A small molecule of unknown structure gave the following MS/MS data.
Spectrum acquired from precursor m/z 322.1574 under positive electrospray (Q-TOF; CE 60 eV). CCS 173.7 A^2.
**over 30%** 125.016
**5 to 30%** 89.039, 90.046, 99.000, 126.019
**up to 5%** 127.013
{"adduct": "[M+H]+", "formula": "C18H24ClNO2", "smiles": "O=C(O)CCCN(Cc1ccccc1Cl)CC1CC2CC2C1"}
